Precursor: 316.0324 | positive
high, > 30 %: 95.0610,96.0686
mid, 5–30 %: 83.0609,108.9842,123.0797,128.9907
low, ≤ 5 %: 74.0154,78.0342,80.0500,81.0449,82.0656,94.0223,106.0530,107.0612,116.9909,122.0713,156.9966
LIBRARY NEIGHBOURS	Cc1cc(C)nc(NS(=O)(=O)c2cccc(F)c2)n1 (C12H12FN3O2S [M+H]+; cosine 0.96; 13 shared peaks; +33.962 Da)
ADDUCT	[M+H]+
NEUTRAL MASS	315.0245
CANDIDATE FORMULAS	C12H11ClFN3O2S (+2.1 ppm), C11H11FN3O3PS (+2.7 ppm), C9H10Cl2F3N5 (-4.5 ppm), C11H9NO10 (+7.9 ppm); 74 CHNOPSFCl formulas within 10 ppm
FORMULA	C12H11ClFN3O2S
SMILES	c1c(F)ccc(Cl)c1S(=O)(=O)Nc1nc(C)cc(C)n1
INSTRUMENT	Bruker timsTOF Pro 2
COLLISION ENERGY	60 eV
CCS	162.0
